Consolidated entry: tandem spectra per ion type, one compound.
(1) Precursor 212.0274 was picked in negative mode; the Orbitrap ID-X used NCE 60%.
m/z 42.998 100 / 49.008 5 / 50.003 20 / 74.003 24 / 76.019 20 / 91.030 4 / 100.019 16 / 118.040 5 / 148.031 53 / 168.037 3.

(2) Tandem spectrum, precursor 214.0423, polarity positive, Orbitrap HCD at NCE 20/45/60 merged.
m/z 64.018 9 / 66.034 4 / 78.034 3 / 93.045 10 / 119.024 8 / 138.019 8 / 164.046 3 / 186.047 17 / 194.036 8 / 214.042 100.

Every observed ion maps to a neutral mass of 213.0347 from 212.0274 as [M-H]-; 213.0350 from 214.0423 as [M+H]+.
1. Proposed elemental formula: C8H5F2N3O2
2. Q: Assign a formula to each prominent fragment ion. from the [M-H]- precursor, 148.031 C7H3FN3-, 118.040 C6H4N3-
3. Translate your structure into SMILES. FC(F)c1nnc2ccc(C(=O)O)cn12
